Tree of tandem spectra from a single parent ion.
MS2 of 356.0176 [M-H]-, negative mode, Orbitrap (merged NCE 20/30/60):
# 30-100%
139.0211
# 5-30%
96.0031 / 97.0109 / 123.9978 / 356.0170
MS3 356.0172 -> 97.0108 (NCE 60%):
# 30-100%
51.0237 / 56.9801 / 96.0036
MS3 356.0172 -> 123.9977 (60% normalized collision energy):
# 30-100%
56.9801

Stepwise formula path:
C15H15ClNO3S2- -(C10H10ClNO3S)-> C5H5S-
What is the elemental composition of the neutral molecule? C15H16ClNO3S2
Can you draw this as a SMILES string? CC(=O)c1ccc(CCNS(=O)(=O)c2cccc(Cl)c2C)s1
What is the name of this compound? N-(2-(5-acetylthiophen-2-yl)ethyl)-3-chloro-2-methylbenzenesulfonamide
